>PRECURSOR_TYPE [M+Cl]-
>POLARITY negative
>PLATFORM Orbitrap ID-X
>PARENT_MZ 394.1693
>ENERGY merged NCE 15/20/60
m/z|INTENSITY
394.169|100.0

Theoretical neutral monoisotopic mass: 359.2009. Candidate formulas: C20H26FN3O2 (-2.8 ppm), C14H31ClFN3O4 (+3.3 ppm), C16H22FN9 (+4.7 ppm), C13H26FN9S (-4.7 ppm); 21 CHNOPSFCl formulas within 5 ppm. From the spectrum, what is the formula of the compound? C20H26FN3O2.
